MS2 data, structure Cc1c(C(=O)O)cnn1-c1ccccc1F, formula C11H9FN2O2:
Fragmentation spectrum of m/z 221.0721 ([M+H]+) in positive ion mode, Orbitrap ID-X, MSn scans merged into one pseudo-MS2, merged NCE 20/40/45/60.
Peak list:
- DOMINANT (> 30 %): 136.056	221.072 [C11H10FN2O2+]
- INTERMEDIATE (5–30 %): 75.023 [C6H3+]	103.054	109.045 [C7H6F+]	130.065	135.048	177.082 [C10H10FN2+]
